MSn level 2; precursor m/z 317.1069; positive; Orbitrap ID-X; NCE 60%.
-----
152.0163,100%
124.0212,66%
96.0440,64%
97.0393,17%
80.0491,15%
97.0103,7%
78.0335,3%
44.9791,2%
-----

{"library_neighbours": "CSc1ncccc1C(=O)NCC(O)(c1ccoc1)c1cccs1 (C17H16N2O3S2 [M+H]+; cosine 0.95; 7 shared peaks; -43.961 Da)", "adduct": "[M+H]+", "neutral_mass": "316.0994", "candidate_formulas": "C15H16N4O2S (+0.7 ppm), C10H17ClN8S (+3.4 ppm), C10H11F3N8O (-3.7 ppm); 29 CHNOPSFCl formulas within 5 ppm", "formula": "C15H16N4O2S", "fragments": "152.0163 C7H6NOS+, 124.0212 C6H6NS+, 97.0393 C4H5N2O+, 96.0440 C5H6NO+, 80.0491 C5H6N+, 78.0335 C5H4N+", "smiles": "CSc1ncccc1C(=O)N1CCC(Oc2ncccn2)C1"}
